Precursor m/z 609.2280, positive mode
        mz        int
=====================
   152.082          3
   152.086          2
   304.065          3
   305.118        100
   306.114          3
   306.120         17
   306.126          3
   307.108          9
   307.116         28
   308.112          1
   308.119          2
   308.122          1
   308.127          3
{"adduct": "[2M+H]+", "formula": "C15H17ClN4O", "rdbe": "9", "groups": "amide; secondary amine; benzene ring; piperazine; pyrazole; aryl chloride", "smiles": "Cc1cc(C(=O)N2CCNC(c3cccc(Cl)c3)C2)[nH]n1", "name": "3-(3-chlorophenyl)-1-(3-methyl-1H-pyrazole-5-carbonyl)piperazine", "instrument": "Bruker timsTOF Pro 2", "collision_energy": "20 eV", "ccs": "244.1"}
